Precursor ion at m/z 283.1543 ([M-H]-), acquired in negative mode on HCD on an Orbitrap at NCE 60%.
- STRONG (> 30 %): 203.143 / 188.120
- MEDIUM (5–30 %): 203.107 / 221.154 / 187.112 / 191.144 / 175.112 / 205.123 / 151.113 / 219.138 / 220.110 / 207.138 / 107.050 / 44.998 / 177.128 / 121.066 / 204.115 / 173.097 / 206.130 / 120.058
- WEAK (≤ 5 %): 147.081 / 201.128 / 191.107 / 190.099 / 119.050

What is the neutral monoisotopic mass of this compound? 284.1624
Which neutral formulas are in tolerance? C16H25FOS (+2.0 ppm), C8H21FN6O4 (+2.6 ppm), C15H24O5 (-2.8 ppm), C11H20F4N4 (-2.9 ppm); 8 CHNOPSFCl formulas within 5 ppm
Formula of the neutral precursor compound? C15H24O5
For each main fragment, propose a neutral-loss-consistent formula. 221.154 C14H21O2-, 203.143 C14H19O-, 203.107 C13H15O2-, 188.120 C13H16O-, 187.112 C13H15O-
Structural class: Hydroxy acids and derivatives / Alpha hydroxy acids and derivatives
Best-matching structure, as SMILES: CC1(C)CCCC2(C)C1C(O)C=C(CO)C2(O)C(=O)O
